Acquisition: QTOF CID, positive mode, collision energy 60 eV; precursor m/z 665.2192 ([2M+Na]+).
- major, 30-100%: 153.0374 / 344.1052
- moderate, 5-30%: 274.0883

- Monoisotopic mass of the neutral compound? 321.1147
- Identify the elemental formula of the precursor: C30H38N6NaO6S2+
- Major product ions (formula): 153.0374 C8H9OS+
- Peak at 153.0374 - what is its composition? C8H9OS+
- What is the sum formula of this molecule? C15H19N3O3S
- Unsaturation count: 8
- Structural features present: amide, thiophene
- Tentative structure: CCc1sc(C(=O)NC2(c3ncon3)CCOCC2)cc1C
